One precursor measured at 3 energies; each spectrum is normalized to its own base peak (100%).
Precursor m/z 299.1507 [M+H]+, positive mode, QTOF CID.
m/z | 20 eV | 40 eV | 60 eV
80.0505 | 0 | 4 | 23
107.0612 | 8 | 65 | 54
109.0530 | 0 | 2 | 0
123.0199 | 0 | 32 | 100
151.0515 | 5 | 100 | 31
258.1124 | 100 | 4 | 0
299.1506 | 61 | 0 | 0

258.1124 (C13H14N4O2+) is most intense at low collision energy but is overtaken by 123.0199 (C5H3N2O2+) at high collision energy.
{"fragments": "258.1124 C13H14N4O2+; 151.0515 C7H7N2O2+; 123.0199 C5H3N2O2+; 107.0612 C6H7N2+; 80.0505 C5H6N+", "formula": "C16H18N4O2", "smiles": "C=CCC(NC(=O)c1cnn2c1OCCC2)c1ccncc1"}
